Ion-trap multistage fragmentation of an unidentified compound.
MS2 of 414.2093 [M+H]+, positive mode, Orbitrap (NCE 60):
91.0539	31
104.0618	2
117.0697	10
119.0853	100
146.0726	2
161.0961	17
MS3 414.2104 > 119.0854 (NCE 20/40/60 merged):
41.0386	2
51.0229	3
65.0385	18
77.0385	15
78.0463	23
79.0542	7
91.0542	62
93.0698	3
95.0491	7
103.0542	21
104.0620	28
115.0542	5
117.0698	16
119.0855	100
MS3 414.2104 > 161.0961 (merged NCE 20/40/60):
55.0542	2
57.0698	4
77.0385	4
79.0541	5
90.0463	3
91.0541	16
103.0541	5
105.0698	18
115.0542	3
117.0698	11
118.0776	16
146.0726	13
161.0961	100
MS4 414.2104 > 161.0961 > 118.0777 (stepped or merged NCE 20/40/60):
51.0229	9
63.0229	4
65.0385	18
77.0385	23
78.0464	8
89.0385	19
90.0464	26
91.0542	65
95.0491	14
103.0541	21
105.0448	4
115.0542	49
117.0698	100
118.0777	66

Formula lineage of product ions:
C24H32NO3S+ -(C15H21NO3S)-> C9H11+
C24H32NO3S+ -(C13H19NO2S)-> C11H13O+ -(C2H3O)-> C9H10+
- Empirical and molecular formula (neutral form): C24H31NO3S
- Proposed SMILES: CCc1ccc(CN(C(=O)c2ccc(C(C)(C)C)cc2)C2CCS(=O)(=O)C2)cc1
